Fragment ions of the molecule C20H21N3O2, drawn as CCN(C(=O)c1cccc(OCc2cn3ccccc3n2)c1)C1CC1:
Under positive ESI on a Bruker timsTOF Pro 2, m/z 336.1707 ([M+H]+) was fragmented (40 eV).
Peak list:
# intense, > 30 %
131.061
# moderate, 5–30 %
105.046 195.092 223.087 251.082
# faint, ≤ 5 %
78.034 234.079
CCS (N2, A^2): 178.2
